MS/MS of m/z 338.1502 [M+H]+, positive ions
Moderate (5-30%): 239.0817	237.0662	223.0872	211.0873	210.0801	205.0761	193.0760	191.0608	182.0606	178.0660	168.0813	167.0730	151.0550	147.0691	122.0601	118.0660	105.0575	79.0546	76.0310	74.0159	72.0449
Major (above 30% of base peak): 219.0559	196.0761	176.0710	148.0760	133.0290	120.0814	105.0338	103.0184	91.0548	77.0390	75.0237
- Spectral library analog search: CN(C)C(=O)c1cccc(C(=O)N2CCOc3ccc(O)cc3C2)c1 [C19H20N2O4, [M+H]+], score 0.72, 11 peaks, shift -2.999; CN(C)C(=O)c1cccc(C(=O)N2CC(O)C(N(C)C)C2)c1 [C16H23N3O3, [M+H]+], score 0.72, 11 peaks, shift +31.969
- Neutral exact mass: 337.1426
- Anyone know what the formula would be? C19H19N3O3
- State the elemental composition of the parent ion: C19H20N3O3+
- Assigned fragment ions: 219.0559 C14H7N2O+, 196.0761 C13H10NO+, 176.0710 C10H10NO2+, 148.0760 C9H10NO+, 133.0290 C8H5O2+, 120.0814 C8H10N+, 103.0184 C7H3O+, 75.0237 C6H3+
- Molecular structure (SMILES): CN(C)C(=O)c1cccc(C(=O)Nc2ccc3c(c2)NC(=O)CC3)c1
- So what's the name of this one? N1,N1-dimethyl-N3-(2-oxo-1,2,3,4-tetrahydroquinolin-7-yl)benzene-1,3-dicarboxamide
- MS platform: Bruker timsTOF Pro 2
- Which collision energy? 60 eV
- Collision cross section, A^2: 174.2
